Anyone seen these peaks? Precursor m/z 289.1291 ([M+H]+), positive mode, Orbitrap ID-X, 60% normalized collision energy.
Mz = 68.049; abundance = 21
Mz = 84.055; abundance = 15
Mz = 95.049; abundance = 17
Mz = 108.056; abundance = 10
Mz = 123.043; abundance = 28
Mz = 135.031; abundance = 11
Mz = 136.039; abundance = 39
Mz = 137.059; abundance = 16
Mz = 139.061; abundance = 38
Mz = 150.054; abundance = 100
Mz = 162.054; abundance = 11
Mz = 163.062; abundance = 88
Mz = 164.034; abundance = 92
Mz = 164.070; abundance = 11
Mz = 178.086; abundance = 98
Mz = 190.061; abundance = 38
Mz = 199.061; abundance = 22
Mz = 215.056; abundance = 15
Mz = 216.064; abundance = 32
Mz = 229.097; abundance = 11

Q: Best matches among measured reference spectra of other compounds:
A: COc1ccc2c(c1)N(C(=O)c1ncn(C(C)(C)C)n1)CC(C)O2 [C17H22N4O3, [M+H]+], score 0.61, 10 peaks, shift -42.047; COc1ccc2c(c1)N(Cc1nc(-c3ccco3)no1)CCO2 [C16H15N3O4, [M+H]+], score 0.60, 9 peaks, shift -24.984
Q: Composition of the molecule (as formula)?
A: C14H16N4O3
Q: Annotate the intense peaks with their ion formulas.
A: 178.086 C10H12NO2+, 164.034 C8H6NO3+, 150.054 C8H8NO2+, 139.061 C5H7N4O+, 136.039 C7H6NO2+
Q: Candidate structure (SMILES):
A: COc1ccc2c(c1)N(C(=O)c1cnnn1C)CC(C)O2
